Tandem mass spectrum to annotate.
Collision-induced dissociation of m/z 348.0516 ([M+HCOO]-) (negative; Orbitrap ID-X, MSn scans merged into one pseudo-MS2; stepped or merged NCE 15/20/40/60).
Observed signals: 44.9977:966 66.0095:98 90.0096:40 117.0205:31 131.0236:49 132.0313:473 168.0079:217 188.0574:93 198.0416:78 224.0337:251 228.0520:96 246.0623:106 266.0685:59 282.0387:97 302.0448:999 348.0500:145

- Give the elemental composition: C10H11ClFN5O3
- Compound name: Clofarabine
- Enter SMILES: Nc1nc(Cl)nc2c1ncn2C1OC(CO)C(O)C1F
